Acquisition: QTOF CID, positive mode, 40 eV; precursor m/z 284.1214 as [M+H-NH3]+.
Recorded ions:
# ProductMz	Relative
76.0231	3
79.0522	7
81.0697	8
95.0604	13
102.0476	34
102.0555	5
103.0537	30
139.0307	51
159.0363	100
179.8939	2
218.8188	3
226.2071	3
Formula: C13H18F2N4O2
Smiles: Cn1nc(C(=O)NCC2(C(N)=O)CCCC2)cc1C(F)F
